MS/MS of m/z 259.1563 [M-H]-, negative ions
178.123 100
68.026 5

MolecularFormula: C14H20N4O
Q: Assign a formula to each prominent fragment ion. 178.123 C11H16NO-, 68.026 C2H2N3-
2D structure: O=C(NCc1nnc[nH]1)C12CC3CC(CC(C3)C1)C2
Instrument: Bruker timsTOF Pro 2
Collision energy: 60 eV
CCS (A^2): 171.7
